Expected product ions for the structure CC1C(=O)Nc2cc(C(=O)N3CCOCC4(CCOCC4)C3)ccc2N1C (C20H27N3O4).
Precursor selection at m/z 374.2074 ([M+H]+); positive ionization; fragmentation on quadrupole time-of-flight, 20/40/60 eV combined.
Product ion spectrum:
> 30 %: 203.0819 [C11H11N2O2+] 160.0636 [C9H8N2O+] | 5–30 %: 374.2085 [C20H28N3O4+] 175.0870 [C10H11N2O+] | ≤ 5 %: 132.0685 [C8H8N2+]
CCS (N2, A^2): 192.3
